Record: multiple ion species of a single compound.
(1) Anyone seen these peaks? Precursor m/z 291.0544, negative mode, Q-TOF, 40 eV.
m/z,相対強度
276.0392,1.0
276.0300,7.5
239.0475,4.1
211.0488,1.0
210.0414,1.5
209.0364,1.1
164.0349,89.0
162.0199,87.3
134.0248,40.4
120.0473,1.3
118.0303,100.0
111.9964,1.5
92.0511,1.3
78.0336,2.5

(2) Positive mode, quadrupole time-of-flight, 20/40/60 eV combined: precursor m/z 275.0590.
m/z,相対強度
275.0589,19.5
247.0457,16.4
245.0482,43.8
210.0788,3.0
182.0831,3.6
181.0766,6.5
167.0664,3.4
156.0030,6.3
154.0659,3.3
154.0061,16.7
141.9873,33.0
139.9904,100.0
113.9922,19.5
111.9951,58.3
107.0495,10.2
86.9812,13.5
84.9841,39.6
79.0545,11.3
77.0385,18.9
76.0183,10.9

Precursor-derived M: 292.0617 from 291.0544 as [M-H]-; 292.0623 from 275.0590 as [M+H-H2O]+.
formula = C14H13ClN2O3
fragments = from the [M+H-H2O]+ precursor, 245.0482 C13H10ClN2O+; 139.9904 C6H3ClNO+; 111.9951 C5H3ClN+; 79.0545 C6H7+; 77.0385 C6H5+
smiles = COc1ccc(NC(=O)c2ccncc2Cl)cc1CO
